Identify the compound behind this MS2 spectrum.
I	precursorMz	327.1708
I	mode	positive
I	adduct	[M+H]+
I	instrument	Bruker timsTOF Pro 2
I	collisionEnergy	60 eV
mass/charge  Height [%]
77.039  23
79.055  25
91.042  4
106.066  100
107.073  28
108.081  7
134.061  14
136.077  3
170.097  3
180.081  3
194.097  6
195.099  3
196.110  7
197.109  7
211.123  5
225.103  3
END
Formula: C19H22N2O3
Smiles: COC(=O)CCN(C(=O)c1ccc(C)nc1C)c1ccccc1C
